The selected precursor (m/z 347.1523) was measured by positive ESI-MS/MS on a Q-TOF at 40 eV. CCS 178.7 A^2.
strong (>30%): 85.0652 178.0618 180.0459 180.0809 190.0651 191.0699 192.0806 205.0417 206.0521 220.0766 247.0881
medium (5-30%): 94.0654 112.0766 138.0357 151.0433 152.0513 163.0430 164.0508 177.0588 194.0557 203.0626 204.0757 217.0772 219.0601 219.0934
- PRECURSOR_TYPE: [M+H]+
- Possible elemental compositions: C17H19FN4O3 (+2.6 ppm), C17H27FO2S2 (+4.0 ppm), C15H27N2O3PS (-8.6 ppm); 70 CHNOPSFCl formulas within 10 ppm
- Molecular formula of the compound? C17H19FN4O3
- Give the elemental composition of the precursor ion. C17H20FN4O3+
- Sum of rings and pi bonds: 10
- Propose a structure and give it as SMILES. C1(C)(Cn2cc(C(=O)N3CC(C)Oc4c(F)cccc43)nn2)COC1
